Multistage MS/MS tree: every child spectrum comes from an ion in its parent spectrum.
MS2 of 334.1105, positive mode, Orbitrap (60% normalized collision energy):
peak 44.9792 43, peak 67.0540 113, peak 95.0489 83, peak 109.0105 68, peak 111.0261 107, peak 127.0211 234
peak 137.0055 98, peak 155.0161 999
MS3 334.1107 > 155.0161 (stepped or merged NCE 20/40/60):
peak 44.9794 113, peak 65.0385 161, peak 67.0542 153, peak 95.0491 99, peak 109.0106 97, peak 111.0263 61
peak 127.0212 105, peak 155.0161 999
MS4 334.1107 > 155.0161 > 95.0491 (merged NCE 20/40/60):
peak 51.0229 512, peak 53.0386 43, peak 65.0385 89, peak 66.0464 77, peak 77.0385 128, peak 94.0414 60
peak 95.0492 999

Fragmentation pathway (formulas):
C17H20NO4S+ -(C10H13NO2)-> C7H7O2S+ -(COS)-> C6H7O+
ADDUCT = [M+H]+
FORMULA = C17H19NO4S
SMILES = Cc1sc(C(=O)O)cc1CN(C)CC1COc2ccccc2O1
